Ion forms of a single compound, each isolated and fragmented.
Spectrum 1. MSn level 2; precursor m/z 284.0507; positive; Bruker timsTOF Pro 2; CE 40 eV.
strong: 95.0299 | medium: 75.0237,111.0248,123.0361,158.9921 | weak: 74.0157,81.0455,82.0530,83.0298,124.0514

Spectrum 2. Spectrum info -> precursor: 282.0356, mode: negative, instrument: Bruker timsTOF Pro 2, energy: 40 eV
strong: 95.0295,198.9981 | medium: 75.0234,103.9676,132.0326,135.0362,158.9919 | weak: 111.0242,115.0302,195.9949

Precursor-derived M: 283.0434 from 284.0507 as [M+H]+; 283.0429 from 282.0356 as [M-H]-.
From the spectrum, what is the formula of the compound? C11H10FN3O3S. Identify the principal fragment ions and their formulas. from the [M-H]- precursor, 158.9919 C6H4FO2S-, 95.0295 C6H4F-, 75.0234 C6H3-. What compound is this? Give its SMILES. O=S(=O)(Nc1nnc(C2CC2)o1)c1ccccc1F.
